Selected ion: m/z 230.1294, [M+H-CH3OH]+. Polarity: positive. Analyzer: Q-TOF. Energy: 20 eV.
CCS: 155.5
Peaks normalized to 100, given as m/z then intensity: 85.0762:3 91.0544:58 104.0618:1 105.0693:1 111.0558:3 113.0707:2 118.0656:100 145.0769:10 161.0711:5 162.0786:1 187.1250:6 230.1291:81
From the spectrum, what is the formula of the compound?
C14H19N3O2
What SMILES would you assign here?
COCc1ccc(CNc2nnc(C(C)C)o2)cc1
